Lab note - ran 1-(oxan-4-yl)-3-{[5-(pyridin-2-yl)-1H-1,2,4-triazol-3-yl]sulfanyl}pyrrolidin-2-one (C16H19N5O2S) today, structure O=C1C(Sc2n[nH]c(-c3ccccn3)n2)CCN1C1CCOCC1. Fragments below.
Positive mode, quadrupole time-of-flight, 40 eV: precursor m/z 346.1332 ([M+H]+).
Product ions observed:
92.050 98 C6H6N+
100.022 76 C4H6NS+
105.045 56
116.017 184 C4H6NOS+
128.017 348 C5H6NOS+
147.067 999 C7H7N4+
178.032 72
179.039 245 C7H7N4S+
200.075 427 C9H14NO2S+
205.055 109 C9H9N4S+
262.076 298 C11H12N5OS+
346.135 159 C16H20N5O2S+
CCS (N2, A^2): 185.3
